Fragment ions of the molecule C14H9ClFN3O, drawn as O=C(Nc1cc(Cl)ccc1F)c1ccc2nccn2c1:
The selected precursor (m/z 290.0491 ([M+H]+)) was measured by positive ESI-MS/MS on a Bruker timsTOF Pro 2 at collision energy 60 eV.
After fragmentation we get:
118.053   999 | 117.046   870 | 107.060   29 | 92.037   173 | 91.042   85 | 91.029   60 | 90.034   71 | 78.034   136
